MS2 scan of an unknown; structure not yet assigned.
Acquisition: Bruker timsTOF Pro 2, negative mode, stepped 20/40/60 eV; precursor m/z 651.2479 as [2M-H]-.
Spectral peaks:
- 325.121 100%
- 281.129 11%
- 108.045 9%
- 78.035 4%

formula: C18H18N2O4
smiles: O=C(O)c1ccc(C(=O)N2CCC(OCc3ccncc3)C2)cc1
